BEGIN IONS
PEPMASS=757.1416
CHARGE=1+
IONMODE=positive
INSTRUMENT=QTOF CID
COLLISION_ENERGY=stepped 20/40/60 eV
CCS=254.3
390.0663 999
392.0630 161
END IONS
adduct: [2M+Na]+
formula: C16H18ClN3O3S
rdbe: 9
